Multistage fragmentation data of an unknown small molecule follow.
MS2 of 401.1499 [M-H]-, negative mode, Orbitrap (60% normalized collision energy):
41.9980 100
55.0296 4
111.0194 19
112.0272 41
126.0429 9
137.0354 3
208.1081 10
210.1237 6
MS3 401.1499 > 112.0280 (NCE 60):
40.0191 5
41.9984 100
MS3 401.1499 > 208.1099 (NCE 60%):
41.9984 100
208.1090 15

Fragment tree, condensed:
C19H22ClN6O2- -(C9H8ClN3)-> C10H14N3O2-
Predicted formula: C19H23ClN6O2
Molecular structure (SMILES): O=C1NC(=O)C(C)(C2CCN(Cc3nnc(-c4ccc(Cl)cc4)n3C)CC2)N1
